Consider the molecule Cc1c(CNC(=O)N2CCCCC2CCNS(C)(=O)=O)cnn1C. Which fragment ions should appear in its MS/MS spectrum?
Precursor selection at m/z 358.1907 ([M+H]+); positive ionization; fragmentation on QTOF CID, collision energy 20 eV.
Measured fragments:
[97.0768 66, 109.0770 17, 155.1187 10, 207.1173 18, 233.0962 100, 262.1228 19, 358.1915 7]
